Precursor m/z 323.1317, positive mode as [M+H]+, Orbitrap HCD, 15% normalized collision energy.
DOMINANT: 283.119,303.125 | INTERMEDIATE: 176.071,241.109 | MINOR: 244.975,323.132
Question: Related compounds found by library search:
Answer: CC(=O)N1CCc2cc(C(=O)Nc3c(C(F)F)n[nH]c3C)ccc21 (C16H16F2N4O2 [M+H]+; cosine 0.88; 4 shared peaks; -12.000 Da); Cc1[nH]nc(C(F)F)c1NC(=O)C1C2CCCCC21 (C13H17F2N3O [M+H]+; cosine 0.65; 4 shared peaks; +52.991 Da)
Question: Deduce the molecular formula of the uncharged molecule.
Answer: C15H16F2N4O2
Question: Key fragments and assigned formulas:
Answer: 303.125 C15H16FN4O2+; 283.119 C15H15N4O2+; 241.109 C13H13N4O+; 176.071 C10H10NO2+
Question: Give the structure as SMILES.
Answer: CC(=O)Nc1cc(C(=O)Nc2cnn(C)c2C(F)F)ccc1C
Question: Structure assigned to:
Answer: N-[5-(difluoromethyl)-1-methyl-1H-pyrazol-4-yl]-3-acetamido-4-methylbenzamide
